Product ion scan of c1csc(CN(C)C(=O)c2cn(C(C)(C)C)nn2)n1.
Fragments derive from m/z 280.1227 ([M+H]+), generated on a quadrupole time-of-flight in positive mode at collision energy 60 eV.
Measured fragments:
HIGH, above 30% of base peak at m/z 98.0065 [C4H4NS+].
MID, 5-30% at m/z 86.0068 [C3H4NS+] 110.0065 [C5H4NS+] 125.0175 [C5H5N2S+].
LOW, below 5% at m/z 96.0200 [C3H2N3O+] 100.0222 [C4H6NS+] 111.0557 148.0514 [C7H6N3O+].
